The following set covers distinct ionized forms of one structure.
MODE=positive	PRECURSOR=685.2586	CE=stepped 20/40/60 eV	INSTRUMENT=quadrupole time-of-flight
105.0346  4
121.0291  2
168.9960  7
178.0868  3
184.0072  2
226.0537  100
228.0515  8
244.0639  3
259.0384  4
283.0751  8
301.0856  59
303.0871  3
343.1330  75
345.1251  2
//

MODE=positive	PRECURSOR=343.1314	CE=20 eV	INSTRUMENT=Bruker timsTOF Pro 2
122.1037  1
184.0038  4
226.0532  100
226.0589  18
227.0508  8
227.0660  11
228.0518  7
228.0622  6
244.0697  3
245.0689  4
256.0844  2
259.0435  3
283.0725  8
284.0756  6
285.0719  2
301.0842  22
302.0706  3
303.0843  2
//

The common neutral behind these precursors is 342.1257 from 685.2586 as [2M+H]+; 342.1241 from 343.1314 as [M+H]+.
Which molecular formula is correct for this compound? C15H22N2O5S
Which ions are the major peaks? from the [M+H]+ precursor, 301.0842 C12H17N2O5S+, 226.0532 C10H12NO3S+
Suggested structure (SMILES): CC(C)NS(=O)(=O)c1cccc(C(=O)NCC(=O)OC(C)C)c1
